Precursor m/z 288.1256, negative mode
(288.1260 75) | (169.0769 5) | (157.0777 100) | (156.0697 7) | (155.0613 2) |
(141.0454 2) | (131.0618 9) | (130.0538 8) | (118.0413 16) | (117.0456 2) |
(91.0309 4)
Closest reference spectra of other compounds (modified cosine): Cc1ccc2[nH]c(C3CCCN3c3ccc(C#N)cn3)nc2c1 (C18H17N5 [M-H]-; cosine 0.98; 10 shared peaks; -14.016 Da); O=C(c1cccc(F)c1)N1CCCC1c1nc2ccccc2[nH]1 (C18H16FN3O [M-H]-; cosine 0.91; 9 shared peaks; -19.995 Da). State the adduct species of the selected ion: [M-H]-. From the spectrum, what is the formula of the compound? C17H15N5. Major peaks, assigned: 157.0777 C10H9N2-, 131.0618 C8H7N2-, 118.0413 C6H4N3-. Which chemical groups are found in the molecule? nitrile; benzene ring; pyridine; pyrrolidine; imidazole. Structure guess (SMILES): N#Cc1ccc(N2CCCC2c2nc3ccccc3[nH]2)nc1. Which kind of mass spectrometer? Bruker timsTOF Pro 2. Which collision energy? 20/40/60 eV combined. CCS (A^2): 171.9.
